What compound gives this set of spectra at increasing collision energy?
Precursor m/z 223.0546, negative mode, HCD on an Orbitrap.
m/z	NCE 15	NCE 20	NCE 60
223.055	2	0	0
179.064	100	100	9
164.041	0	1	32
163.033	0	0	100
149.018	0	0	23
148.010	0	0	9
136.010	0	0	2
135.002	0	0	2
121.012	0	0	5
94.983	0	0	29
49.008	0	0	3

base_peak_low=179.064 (C9H11N2S-); base_peak_high=163.033 (C8H7N2S-)
Which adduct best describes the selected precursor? [M-H]-. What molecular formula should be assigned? C10H12N2O2S. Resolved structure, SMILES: CC(C)c1nn(C)c2sc(C(=O)O)cc12.
